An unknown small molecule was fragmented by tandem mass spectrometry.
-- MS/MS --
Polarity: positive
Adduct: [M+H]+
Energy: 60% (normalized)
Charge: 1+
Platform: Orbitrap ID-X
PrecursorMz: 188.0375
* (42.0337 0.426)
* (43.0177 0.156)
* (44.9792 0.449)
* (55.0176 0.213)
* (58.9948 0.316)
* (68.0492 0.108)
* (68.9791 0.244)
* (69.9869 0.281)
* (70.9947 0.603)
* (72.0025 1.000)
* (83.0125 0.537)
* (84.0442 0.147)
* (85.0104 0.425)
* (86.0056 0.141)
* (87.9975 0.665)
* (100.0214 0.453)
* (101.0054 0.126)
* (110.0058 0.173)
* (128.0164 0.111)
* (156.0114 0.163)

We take [M+H]+, so the intact neutral weighs 188.0375 - 1.0073 = 187.0302 Da.
Within 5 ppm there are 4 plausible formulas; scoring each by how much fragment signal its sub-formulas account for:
C7H9NO3S -0.5 ppm, 100%
C5H11F2NS2 +0.7 ppm, 33%
C5H3F2N5O -1.8 ppm, 14%
Fragment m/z 156.0114 (C6H6NO2S+) is derivable from C7H9NO3S only; C5H11F2NS2 lacks the atoms for it.
On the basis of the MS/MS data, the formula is C7H9NO3S (-0.5 ppm; 4 rings and double bonds).
Assign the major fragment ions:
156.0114 C6H6NO2S+, loss of methanol (CH4O)
128.0164 C5H6NOS+, loss of C2H4O2
110.0058 C5H4NS+, loss of C2H6O3
100.0214 C4H6NS+, loss of C3H4O3
86.0056 C3H4NS+, loss of C4H6O3
43.0177 C2H3O+, loss of C5H7NO2S
Compound: c1(C(=O)O)sc(COC)nc1C; Formula: C7H9NO3S
